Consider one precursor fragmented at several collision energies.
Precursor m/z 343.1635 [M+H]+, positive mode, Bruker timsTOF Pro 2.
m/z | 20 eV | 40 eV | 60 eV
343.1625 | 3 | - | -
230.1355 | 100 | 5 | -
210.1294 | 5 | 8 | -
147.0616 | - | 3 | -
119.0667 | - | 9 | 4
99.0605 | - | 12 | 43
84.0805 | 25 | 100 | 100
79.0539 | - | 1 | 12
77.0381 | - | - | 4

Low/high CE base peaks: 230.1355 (C12H18F2NO+) / 84.0805 (C5H10N+).
For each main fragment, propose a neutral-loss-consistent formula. 230.1355 C12H18F2NO+; 99.0605 C6H8F+; 84.0805 C5H10N+; 79.0539 C6H7+. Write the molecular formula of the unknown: C17H21F3N2O2. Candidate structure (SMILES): c1cnc(OC2CCCN(C(=O)C3CCCC(F)(F)C3)C2)c(F)c1.
